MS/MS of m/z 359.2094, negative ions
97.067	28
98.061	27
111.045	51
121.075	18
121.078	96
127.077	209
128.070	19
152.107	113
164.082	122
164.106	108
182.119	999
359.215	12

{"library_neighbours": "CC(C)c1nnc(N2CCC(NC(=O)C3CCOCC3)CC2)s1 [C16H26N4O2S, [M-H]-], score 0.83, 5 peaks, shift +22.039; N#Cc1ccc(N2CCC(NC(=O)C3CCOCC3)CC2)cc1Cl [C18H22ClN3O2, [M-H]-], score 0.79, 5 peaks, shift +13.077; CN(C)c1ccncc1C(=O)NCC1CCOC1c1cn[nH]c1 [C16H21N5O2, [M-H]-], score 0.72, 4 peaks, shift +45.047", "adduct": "[M-H]-", "formula": "C19H28N4O3", "smiles": "CC1C(NC(=O)C2CCOCC2)CCN1C(=O)c1cc(C2CC2)nn1C", "name": "rac-N-[(2R,3S)-1-(3-cyclopropyl-1-methyl-1H-pyrazole-5-carbonyl)-2-methylpyrrolidin-3-yl]oxane-4-carboxamide", "instrument": "Bruker timsTOF Pro 2", "collision_energy": "40 eV", "ccs": "194.8"}
